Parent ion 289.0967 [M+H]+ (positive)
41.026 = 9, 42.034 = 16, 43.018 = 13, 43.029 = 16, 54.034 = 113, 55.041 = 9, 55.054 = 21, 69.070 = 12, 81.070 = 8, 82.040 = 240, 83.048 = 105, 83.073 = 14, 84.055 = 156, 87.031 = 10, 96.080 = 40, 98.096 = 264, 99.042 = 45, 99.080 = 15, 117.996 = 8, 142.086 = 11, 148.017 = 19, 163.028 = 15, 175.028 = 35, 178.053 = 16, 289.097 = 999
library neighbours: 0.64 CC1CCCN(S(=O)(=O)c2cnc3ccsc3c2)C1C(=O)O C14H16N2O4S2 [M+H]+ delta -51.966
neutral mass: 288.0892
formula: C10H16N4O4S
smiles: Cn1nncc1S(=O)(=O)N1CCC(C)(C)C1C(=O)O
instrument: Orbitrap ID-X
collision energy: merged NCE 20/45/60
